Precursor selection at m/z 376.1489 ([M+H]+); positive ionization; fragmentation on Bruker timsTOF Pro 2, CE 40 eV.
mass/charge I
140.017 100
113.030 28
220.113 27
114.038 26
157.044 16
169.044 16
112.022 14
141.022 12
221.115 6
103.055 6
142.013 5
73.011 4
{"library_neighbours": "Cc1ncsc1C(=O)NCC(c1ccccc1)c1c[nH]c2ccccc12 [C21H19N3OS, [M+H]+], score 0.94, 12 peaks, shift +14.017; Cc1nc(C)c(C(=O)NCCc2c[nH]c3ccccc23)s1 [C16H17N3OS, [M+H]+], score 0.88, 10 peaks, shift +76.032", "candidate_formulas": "C18H24ClF2NO3 (+0.9 ppm), C22H21N3OS (+2.9 ppm), C15H18FN9S (+7.0 ppm), C17H26ClNO6 (-8.6 ppm), C12H23F2N3O8 (-9.9 ppm); 96 CHNOPSFCl formulas within 10 ppm", "formula": "C22H21N3OS", "smiles": "Cc1nc(C)c(C(=O)NCC(c2ccccc2)c2c[nH]c3ccccc23)s1"}
